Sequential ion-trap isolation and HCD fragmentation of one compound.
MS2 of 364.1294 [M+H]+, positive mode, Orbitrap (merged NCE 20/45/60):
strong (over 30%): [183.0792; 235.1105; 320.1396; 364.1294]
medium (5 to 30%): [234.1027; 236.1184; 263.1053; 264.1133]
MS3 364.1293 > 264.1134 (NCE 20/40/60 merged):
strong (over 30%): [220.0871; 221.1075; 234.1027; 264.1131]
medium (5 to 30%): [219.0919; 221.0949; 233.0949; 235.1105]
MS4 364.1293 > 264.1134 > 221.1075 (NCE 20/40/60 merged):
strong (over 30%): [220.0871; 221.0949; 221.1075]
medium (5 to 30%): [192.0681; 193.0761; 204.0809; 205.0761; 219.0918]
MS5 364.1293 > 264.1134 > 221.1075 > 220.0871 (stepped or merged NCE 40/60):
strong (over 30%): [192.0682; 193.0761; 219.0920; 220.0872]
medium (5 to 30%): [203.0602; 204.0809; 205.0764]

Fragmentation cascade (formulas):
C20H18N3O4+ -(C4H4O3)-> C16H14N3O+ -(CHNO)-> C15H13N2+
FORMULA	C20H17N3O4
SMILES	CCC1(O)C(=O)OCc2c1cc1n(c2=O)Cc2cc3c(N)cccc3nc2-1
NAME	9-Aminocamptothecin
